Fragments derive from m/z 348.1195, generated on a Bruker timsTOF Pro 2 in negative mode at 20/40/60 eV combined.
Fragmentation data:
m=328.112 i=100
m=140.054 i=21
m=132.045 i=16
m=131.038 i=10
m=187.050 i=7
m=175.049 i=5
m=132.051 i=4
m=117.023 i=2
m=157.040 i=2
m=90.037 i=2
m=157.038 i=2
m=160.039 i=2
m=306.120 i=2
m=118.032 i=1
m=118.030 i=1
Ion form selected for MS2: [M-H]-. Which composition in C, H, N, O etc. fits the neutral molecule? C17H20FN3O2S. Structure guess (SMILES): CC(=O)Nc1cc(C(=O)NCCc2csc(C(C)C)n2)ccc1F.
